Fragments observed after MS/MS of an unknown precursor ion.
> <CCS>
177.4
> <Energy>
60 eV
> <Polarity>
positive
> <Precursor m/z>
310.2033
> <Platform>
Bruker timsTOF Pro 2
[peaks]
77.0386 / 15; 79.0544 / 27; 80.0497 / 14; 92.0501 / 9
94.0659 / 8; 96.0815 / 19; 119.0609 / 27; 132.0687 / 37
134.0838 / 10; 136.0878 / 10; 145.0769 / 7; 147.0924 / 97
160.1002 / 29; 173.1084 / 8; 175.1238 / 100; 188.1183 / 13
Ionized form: [M+H]+
Formula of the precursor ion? C18H24N5+
So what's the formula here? C18H23N5
Top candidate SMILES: c1cc(N2CCCC2c2nc3c([nH]2)CCCC3)nc(C2CC2)n1
